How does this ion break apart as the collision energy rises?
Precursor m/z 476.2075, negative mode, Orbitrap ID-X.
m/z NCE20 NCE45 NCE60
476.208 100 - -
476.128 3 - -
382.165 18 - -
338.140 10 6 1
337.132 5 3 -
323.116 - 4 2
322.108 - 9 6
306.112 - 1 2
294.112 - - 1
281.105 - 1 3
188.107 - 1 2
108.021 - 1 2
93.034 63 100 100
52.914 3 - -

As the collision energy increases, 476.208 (C28H30NO6-) gives way to 93.034 (C6H5O-) as the dominant ion.
{"adduct": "[M-H]-", "fragments": "382.165 C22H24NO5-, 338.140 C20H20NO4-, 93.034 C6H5O-", "formula": "C28H31NO6", "smiles": "COc1ccc(C2C(C(=O)OCCOc3ccccc3)=C(C)NC3=C2C(=O)CC(C)(C)C3)cc1O"}
